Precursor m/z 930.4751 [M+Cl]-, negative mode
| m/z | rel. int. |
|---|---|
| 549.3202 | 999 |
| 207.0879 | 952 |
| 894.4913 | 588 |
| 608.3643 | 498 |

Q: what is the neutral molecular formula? C47H65N11O7. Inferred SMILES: CC(=O)NC(Cc1ccccc1)C(=O)NC1CCCNC(=O)C(CCCN=C(N)N)NC(=O)C(Cc2c[nH]c3ccccc23)NC(=O)C(CC2CCCCC2)NC(=O)C2CCCN2C1=O. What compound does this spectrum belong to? PMX-53. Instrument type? Orbitrap ID-X. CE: NCE 30%.
